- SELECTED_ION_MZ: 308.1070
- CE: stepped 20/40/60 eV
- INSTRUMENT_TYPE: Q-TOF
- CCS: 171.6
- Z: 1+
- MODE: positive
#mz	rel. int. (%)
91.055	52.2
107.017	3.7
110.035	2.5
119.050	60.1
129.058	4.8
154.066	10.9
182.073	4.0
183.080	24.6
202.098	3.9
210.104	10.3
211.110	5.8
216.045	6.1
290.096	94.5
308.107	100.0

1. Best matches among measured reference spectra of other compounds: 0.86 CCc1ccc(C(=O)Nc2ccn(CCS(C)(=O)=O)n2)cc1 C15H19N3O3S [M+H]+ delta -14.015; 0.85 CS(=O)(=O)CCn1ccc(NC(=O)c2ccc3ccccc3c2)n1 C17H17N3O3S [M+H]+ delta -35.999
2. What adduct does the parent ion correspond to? [M+H]+
3. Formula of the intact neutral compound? C14H17N3O3S
4. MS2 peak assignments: 290.096 C14H16N3O2S+, 216.045 C7H10N3O3S+, 210.104 C13H12N3+, 119.050 C8H7O+, 91.055 C7H7+
5. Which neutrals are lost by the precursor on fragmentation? H2O (water) to 290.096
6. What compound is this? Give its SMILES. Cc1ccccc1C(=O)Nc1ccn(CCS(C)(=O)=O)n1
